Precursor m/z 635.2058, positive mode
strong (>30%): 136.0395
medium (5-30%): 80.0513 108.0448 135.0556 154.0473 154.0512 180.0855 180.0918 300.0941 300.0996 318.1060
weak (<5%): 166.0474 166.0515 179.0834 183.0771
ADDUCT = [2M+H]+
FORMULA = C13H14F3N3O3
FRAGMENTS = 318.1060 C13H15F3N3O3+, 154.0473 C5H7F3NO+, 136.0395 C7H6NO2+
SMILES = Cc1cncc(C(=O)NC2CCN(CC(F)(F)F)C2=O)c1O
INSTRUMENT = Bruker timsTOF Pro 2
COLLISION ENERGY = 60 eV
CCS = 230.1
